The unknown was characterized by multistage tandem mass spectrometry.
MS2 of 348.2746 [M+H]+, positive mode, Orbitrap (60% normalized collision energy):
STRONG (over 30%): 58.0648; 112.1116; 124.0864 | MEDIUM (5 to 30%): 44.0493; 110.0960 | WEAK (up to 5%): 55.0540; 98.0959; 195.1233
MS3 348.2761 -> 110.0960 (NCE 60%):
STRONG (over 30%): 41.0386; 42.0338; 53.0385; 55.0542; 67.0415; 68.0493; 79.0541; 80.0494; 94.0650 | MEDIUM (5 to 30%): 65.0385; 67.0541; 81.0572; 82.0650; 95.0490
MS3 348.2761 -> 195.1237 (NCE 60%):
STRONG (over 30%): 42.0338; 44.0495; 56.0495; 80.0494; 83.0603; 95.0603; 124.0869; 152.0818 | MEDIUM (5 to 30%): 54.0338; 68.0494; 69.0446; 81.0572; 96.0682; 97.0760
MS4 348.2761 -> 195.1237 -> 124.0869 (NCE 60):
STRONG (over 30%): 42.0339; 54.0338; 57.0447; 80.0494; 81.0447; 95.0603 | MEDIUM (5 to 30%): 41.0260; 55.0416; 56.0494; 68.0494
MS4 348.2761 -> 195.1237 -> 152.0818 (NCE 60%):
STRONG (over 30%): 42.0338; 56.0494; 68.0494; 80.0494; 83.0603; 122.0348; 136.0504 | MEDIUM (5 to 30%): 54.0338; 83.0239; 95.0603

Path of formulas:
C19H34N5O+ -(C12H22N4O)-> C7H12N+
C19H34N5O+ -(C10H19N)-> C9H15N4O+ -(C3H5NO)-> C6H10N3+
C19H34N5O+ -(C10H19N)-> C9H15N4O+ -(C2H5N)-> C7H10N3O+
FORMULA	C19H33N5O
SMILES	Cc1cc(NC(=O)CN2CCCC(CN3CCCCCC3)C2)n(C)n1
NAME	2-{3-[(azepan-1-yl)methyl]piperidin-1-yl}-N-(1,3-dimethyl-1H-pyrazol-5-yl)acetamide
